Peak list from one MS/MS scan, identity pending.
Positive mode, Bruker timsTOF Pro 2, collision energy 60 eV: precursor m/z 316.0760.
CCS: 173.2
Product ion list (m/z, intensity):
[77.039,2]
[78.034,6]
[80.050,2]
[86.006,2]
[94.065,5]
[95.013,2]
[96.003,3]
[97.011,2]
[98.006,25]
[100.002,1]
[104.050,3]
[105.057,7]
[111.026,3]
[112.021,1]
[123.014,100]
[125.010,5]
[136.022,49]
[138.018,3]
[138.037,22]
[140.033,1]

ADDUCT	[M+H]+
FORMULA	C15H13N3O3S
SMILES	c1cnc(C(NC(=O)c2cc(-c3ccco3)on2)C2CC2)s1
